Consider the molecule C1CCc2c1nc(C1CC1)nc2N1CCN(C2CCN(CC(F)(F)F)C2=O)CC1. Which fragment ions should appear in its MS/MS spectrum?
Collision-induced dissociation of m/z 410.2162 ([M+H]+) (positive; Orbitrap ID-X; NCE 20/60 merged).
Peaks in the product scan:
70.0647,3; 123.0913,3; 135.0914,3; 159.0914,4; 161.1070,6; 173.0946,2; 177.1259,3; 188.1181,7; 189.1258,5; 202.1338,67; 221.0200,2; 228.1498,9; 249.0148,2; 410.2161,100
